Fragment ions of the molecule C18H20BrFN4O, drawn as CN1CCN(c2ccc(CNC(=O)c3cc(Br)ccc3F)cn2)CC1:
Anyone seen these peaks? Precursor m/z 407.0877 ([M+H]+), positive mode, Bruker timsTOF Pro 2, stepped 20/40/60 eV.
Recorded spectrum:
106.0655	20
133.0764	41
134.0838	31
190.1344	21
200.9353	15
350.0302	100
407.0875	81
Ion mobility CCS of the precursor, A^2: 195.6
